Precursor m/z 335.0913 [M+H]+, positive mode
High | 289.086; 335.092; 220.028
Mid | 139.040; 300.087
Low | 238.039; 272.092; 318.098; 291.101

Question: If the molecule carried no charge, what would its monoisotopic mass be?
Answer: 334.0833
Question: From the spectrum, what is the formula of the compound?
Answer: C15H15ClN4O3
Question: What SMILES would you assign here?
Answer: Cc1nc(C(=O)N2CCCC2C(=O)O)nn1-c1ccc(Cl)cc1
Question: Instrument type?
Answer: Bruker timsTOF Pro 2
Question: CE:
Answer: 20 eV
Question: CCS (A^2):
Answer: 177.2
